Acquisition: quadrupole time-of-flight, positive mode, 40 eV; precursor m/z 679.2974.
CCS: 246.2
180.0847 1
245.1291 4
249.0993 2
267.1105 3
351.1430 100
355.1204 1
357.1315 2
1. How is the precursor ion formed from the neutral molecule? [2M+Na]+
2. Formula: C17H20N4O3
3. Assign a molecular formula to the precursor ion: C34H40N8NaO6+
4. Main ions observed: 351.1430 C17H20N4NaO3+, 267.1105 C14H16N2NaO2+, 245.1291 C14H17N2O2+
5. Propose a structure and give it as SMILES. Cc1noc(C2CC(O)CN2CC(=O)N2CCc3ccccc32)n1
